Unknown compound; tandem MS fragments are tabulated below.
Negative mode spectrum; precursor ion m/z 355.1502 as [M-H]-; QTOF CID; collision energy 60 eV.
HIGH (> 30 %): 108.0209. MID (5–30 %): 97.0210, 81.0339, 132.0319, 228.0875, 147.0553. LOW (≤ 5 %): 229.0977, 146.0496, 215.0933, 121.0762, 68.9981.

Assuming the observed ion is [M-H]-, M is 355.1502 + 1.0073 = 356.1575 Da.
68 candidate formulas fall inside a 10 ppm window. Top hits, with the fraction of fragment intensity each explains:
C15H19F3N6O +0.7 ppm, 99%
C11H21N10O2P -3.3 ppm, 100%
C20H24N2O2S +4.6 ppm, 100%
Fragments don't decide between C15H19F3N6O and C11H21N10O2P here. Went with C15H19F3N6O (+0.7 ppm, RDBE 8).
Product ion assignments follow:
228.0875 C11H10N5O-, loss of C4H8F3N
215.0933 C11H11N4O-, loss of C4H7F3N2
147.0553 C8H7N2O-, loss of C7H11F3N4
108.0209 C4H2N3O-, loss of C11H16F3N3
81.0339 C5H5O-, loss of C10H13F3N6
For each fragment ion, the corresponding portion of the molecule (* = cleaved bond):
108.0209 *C(=O)Nc1cnn(*)c1
Best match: Cc1c(C2CNCC2C(=O)Nc2cnn(CC(F)(F)F)c2)cnn1C [C15H19F3N6O]
